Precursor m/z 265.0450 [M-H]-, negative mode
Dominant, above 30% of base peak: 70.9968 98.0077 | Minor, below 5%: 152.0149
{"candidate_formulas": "C12H11FN2O2S (-0.9 ppm), C14H12ClFO2 (+4.9 ppm), C10H16FO3PS (-7.2 ppm), C17H8F2O (-7.7 ppm), C12H14N2OS2 (-9.3 ppm); 39 CHNOPSFCl formulas within 10 ppm", "formula": "C12H11FN2O2S", "fragments": "152.0149 C7H3FNO2-", "groups": "amide; methoxy; benzene ring; thiazole; aryl fluoride", "smiles": "COc1cc(NC(=O)c2scnc2C)ccc1F", "instrument": "Bruker timsTOF Pro 2", "collision_energy": "40 eV", "ccs": "158.5"}
